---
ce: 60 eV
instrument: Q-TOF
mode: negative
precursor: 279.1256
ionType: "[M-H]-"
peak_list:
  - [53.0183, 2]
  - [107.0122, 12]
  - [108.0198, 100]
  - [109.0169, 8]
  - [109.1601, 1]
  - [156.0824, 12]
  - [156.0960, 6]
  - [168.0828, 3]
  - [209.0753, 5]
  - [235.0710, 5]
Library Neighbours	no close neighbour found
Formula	C16H16N4O
Smiles	Cc1ccc2cc(C(=O)Nc3cnn(C)c3)c(C)nc2c1
Name	2,7-dimethyl-N-(1-methyl-1H-pyrazol-4-yl)quinoline-3-carboxamide
